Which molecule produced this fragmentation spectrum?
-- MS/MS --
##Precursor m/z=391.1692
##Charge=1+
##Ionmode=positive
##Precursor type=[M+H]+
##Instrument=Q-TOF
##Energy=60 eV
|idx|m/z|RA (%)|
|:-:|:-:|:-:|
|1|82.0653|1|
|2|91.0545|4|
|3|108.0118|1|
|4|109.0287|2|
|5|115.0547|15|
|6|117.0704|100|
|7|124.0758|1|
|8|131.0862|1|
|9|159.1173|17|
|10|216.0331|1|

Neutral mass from [M+H]+: 391.1692 - 1.0073 = 390.1619 Da.
Mass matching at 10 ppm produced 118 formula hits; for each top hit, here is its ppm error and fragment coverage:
C13H26N8O2S2 -0.2 ppm, 100%
C18H20F2N6O2 +0.9 ppm, 100%
C20H26N2O4S +1.5 ppm, 100%
C15H21F3N6O3 -2.0 ppm, 100%
Fragment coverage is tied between C20H26N2O4S and C13H26N8O2S2; the assignment is C20H26N2O4S (+1.5 ppm, RDBE 9).
Subformula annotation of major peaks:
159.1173 C12H15+, loss of C8H12N2O4S
117.0704 C9H9+, loss of C11H18N2O4S
115.0547 C9H7+, loss of C11H20N2O4S
91.0545 C7H7+, loss of C13H20N2O4S; benzyl/tropylium
Assign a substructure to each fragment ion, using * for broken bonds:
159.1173 *C1CCc2ccc(C(C)C)cc21
115.0547 *c1ccc2c(c1)C(*)CC2
Compound: C1Cc2ccc(C(C)C)cc2C1NC(=O)c1cc(S(=O)(=O)N(C)C)oc1C; Formula: C20H26N2O4S
